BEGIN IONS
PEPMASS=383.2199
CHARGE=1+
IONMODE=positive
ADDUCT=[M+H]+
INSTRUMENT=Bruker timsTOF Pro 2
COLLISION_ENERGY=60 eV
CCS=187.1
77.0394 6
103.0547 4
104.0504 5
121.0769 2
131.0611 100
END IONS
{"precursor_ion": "C20H27N6O2+", "formula": "C20H26N6O2", "rdbe": "11", "smiles": "N1(CCOC)C(=O)CC(CNCc2cccc3cn[nH]c23)C1c1cnn(C)c1"}
